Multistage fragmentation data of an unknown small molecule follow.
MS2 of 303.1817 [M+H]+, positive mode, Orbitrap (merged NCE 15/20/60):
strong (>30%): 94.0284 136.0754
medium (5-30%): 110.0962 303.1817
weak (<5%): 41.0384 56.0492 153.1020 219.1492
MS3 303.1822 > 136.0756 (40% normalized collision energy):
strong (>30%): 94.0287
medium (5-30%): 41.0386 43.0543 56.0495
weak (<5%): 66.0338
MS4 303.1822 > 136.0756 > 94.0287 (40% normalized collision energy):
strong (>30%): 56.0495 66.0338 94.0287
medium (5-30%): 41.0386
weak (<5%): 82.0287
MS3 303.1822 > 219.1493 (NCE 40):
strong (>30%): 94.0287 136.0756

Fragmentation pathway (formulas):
C16H23N4O2+ -(C8H13N3O)-> C8H10NO+ -(C3H6)-> C5H4NO+
C16H23N4O2+ -(C3H4N2O)-> C13H19N2O+
Formula	C16H22N4O2
Smiles	Cc1nc(C2(NC(=O)c3cccn3C(C)C)CCCC2)no1
